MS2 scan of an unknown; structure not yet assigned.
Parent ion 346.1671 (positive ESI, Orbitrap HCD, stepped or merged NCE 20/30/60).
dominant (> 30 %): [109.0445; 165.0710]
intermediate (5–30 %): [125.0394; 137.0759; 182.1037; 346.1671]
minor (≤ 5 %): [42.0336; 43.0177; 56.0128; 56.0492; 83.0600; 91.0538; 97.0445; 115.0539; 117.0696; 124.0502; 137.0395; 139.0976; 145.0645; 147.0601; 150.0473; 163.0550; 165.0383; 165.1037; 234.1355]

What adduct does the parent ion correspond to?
[M+H]+
Which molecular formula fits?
C17H20FN5O2
Canonical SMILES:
Cc1nc2n(n1)CCN(C(=O)NC1CCCOc3cc(F)ccc31)C2
